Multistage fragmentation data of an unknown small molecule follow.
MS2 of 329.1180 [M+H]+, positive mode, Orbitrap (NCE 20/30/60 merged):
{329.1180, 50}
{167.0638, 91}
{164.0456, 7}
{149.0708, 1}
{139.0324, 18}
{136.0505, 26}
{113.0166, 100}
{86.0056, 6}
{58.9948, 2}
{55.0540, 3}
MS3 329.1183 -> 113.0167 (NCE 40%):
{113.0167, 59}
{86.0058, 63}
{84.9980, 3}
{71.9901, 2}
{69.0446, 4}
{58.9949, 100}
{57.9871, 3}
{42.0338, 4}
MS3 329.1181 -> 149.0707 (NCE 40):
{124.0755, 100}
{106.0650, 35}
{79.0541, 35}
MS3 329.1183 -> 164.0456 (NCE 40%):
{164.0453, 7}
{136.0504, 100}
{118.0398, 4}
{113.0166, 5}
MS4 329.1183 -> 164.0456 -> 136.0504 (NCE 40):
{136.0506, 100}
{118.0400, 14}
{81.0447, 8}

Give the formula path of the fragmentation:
C15H17N6OS+ -(C11H12N4O)-> C4H5N2S+
- Suggest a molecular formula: C15H16N6OS
- Tentative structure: O=C(NC1CCN(c2nccs2)CC1)c1ccc2[nH]cnc2n1
